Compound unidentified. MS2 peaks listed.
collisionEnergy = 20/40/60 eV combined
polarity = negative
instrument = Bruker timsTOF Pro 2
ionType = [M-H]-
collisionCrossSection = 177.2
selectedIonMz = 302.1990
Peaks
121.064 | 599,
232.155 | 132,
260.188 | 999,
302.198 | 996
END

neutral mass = 303.2059
precursor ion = C16H24N5O-
fragments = 260.188 C14H22N5-; 232.155 C12H18N5-; 121.064 C8H9O-
neutral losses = C2H2O (ketene) to 260.188
formula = C16H25N5O
rdbe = 7
groups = amide, tertiary amine, pyrrolidine
name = N-cyclopropyl-N-({1-[(3-cyclopropyl-1H-1,2,4-triazol-5-yl)methyl]pyrrolidin-2-yl}methyl)acetamide
smiles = CC(=O)N(CC1CCCN1Cc1nc(C2CC2)n[nH]1)C1CC1
